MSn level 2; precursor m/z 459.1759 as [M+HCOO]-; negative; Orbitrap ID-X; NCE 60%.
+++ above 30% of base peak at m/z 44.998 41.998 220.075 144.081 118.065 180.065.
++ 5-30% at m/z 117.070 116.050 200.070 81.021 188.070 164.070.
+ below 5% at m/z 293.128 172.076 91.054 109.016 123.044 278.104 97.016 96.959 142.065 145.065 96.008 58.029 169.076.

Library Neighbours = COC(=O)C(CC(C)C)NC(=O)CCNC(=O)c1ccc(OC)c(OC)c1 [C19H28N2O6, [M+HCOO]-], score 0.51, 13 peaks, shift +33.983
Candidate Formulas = C16H35N2O4PS2 (+0.3 ppm), C12H24F2N8O6 (-2.4 ppm), C22H26N2O6 (-3.4 ppm), C18H23ClN10 (-4.5 ppm); 64 CHNOPSFCl formulas within 5 ppm
Formula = C22H26N2O6
Fragments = 200.070 C12H10NO2-, 180.065 C9H10NO3-, 144.081 C10H10N-, 118.065 C8H8N-, 117.070 C9H9-, 116.050 C8H6N-, 44.998 CHO2-, 41.998 CNO-
Groups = ester, amide, methoxy, benzene ring
Smiles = COC(=O)C(Cc1ccccc1)NC(=O)CCNC(=O)c1ccc(OC)c(OC)c1
